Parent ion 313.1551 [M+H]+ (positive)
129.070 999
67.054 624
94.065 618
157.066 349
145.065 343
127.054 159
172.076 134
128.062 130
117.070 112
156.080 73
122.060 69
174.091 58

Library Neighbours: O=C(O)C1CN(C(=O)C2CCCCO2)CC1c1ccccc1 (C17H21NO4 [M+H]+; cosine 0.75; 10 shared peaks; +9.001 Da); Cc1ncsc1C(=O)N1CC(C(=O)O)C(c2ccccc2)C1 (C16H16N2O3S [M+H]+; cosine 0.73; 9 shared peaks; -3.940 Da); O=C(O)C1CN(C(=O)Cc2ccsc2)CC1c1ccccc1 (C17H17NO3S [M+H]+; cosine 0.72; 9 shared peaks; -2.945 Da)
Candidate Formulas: C18H20N2O3 (+1.4 ppm), C10H24N4O5S (+3.5 ppm), C15H27ClF2S (-3.8 ppm), C12H21N6O2P (+4.7 ppm), C13H26FO5P (-7.6 ppm); 37 CHNOPSFCl formulas within 10 ppm
Formula: C18H20N2O3
Fragments: 157.066 C11H9O+; 145.065 C10H9O+; 129.070 C10H9+; 94.065 C6H8N+; 67.054 C5H7+
Groups: carboxylic acid, amide, nitrile, benzene ring, pyrrolidine
Smiles: N#CC1(C(=O)N2CC(C(=O)O)C(c3ccccc3)C2)CCCC1
Instrument: Bruker timsTOF Pro 2
Collision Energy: 40 eV
Ccs: 173.6
